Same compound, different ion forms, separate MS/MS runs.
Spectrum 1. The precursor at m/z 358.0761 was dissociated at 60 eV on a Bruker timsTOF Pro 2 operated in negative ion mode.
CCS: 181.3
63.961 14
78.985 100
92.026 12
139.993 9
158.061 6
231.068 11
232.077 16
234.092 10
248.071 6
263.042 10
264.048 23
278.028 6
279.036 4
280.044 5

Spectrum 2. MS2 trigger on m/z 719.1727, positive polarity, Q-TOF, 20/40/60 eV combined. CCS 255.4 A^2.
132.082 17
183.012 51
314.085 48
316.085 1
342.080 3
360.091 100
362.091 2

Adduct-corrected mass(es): 359.0834 from 358.0761 as [M-H]-; 359.0827 from 719.1727 as [2M+H]+.
1. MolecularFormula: C18H17NO5S
2. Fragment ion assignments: from the [2M+H]+ precursor, 360.091 C18H18NO5S+; 342.080 C18H16NO4S+; 314.085 C17H16NO3S+; 183.012 C8H7O3S+; 132.082 C9H10N+
3. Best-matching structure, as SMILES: CS(=O)(=O)c1cccc(C(=O)N2Cc3ccccc3CC2C(=O)O)c1
